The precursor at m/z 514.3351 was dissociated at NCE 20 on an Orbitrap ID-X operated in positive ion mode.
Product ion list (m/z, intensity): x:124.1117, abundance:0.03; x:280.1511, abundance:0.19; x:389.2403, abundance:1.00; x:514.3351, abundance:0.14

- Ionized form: [M+H]+
- Possible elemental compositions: C29H41F2N5O (-0.2 ppm), C31H47NO3S (+0.3 ppm), C21H43ClF3N9 (-0.7 ppm); 46 CHNOPSFCl formulas within 5 ppm
- Which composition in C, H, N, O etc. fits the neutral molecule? C29H41F2N5O
- Assign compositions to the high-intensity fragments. 389.2403 C23H31F2N2O+; 280.1511 C16H20F2NO+; 124.1117 C8H14N+
- Assigned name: Maraviroc
- What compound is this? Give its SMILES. Cc1nnc(C(C)C)n1C1CC2CCC(C1)N2CCC(NC(=O)C1CCC(F)(F)CC1)c1ccccc1
